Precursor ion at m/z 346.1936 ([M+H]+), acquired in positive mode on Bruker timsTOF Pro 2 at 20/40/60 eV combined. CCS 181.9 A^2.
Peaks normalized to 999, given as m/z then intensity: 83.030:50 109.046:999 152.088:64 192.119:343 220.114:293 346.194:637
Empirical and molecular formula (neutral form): C19H24FN3O2. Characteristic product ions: 109.046 = fluorobenzyl. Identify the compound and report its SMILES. Cc1cc(CN(C)C(=O)C2CCCN(Cc3cccc(F)c3)C2)no1.
